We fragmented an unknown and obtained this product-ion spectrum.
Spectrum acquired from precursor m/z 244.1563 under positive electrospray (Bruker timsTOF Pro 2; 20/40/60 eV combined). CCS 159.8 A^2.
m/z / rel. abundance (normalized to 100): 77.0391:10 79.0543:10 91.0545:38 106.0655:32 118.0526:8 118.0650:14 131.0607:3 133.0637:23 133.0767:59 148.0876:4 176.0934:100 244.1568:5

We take [M+H]+, so the intact neutral weighs 244.1563 - 1.0073 = 243.1490 Da.
For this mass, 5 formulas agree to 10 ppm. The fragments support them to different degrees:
C10H18FN5O -2.1 ppm, 32%
C13H17N5 +2.6 ppm, 100%
C12H22ClN3 -4.9 ppm, 3%
C7H19F2N5O2 -6.8 ppm, 0%
C12H21NO4 +8.1 ppm, 37%
Given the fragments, C13H17N5 is the most plausible formula (+2.6 ppm; RDBE 8).
With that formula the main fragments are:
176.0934 C8H10N5+, loss of C5H8
91.0545 C7H7+, loss of C6H11N5
79.0543 C6H7+, loss of C7H11N5
77.0391 C6H5+, loss of C7H13N5; phenyl
Rough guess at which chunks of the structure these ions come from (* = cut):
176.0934 *Nc1nnnn1-c1ccc(C)cc1
91.0545 *c1ccc(C)cc1
79.0543 *c1ccc(*)cc1
77.0391 *c1ccc(*)cc1
On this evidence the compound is N-cyclopentyl-1-(4-methylphenyl)-1H-1,2,3,4-tetrazol-5-amine (C13H17N5), SMILES Cc1ccc(-n2nnnc2NC2CCCC2)cc1.
